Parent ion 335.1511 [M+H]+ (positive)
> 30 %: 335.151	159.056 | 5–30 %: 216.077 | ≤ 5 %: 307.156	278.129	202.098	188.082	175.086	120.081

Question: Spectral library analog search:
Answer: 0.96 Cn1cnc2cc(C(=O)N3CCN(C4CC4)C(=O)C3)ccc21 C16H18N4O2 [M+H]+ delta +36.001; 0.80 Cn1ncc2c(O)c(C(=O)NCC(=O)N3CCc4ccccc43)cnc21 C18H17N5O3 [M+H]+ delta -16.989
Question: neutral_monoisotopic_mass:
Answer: 334.1430
Question: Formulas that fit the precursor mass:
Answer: C10H20FN8O2P (+2.2 ppm), C19H18N4O2 (+2.5 ppm), C18H22O6 (+6.5 ppm), C17H28Cl2O2 (-8.4 ppm), C16H19F5N2 (-9.0 ppm); 57 CHNOPSFCl formulas within 10 ppm
Question: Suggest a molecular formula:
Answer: C19H18N4O2
Question: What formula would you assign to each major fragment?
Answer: 307.156 C18H19N4O+, 216.077 C11H10N3O2+, 202.098 C11H12N3O+, 159.056 C9H7N2O+, 120.081 C8H10N+
Question: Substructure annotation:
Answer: amide; lactam; benzene ring; piperazine; imidazole
Question: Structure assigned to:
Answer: 4-(1-methyl-1H-1,3-benzodiazole-5-carbonyl)-1-phenylpiperazin-2-one
Question: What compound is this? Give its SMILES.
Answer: Cn1cnc2cc(C(=O)N3CCN(c4ccccc4)C(=O)C3)ccc21
Question: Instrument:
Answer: Bruker timsTOF Pro 2
Question: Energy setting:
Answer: 20 eV
Question: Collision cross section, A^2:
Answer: 189.0
